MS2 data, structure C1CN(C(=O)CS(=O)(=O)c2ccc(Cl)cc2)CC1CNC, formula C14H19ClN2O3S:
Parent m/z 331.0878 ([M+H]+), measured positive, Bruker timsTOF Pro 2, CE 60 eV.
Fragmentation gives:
#ProductMz RelativeIntensity
130.9722 7
112.0762 23
111.0003 100
84.0814 39
83.0733 19
82.0656 31
74.0158 10
70.0658 9
Collision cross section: 171.8
